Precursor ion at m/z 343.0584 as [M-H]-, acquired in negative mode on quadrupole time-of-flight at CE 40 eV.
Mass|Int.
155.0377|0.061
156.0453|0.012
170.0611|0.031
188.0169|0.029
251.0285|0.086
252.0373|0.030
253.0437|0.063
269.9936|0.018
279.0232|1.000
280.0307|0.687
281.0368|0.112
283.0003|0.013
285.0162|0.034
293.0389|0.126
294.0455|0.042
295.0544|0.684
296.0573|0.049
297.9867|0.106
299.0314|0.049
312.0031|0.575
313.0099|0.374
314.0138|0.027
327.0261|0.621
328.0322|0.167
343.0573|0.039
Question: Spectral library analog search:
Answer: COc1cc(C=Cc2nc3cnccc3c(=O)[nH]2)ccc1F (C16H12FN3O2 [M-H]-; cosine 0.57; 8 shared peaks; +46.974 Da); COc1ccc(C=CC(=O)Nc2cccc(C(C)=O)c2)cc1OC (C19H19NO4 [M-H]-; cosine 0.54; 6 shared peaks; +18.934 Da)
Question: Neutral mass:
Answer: 344.0653
Question: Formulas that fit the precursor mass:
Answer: C17H16N2O2S2 (+1.0 ppm), C13H16ClF3O5 (+5.3 ppm), C8H15F2N6O3PS (+7.2 ppm), C13H12N8S2 (+8.8 ppm), C10H17FN2O8S (-9.6 ppm); 118 CHNOPSFCl formulas within 10 ppm
Question: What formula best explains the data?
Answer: C17H16N2O2S2
Question: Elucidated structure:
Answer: COc1ccc(C=C(C)c2nc3sccc3c(=O)[nH]2)cc1SC
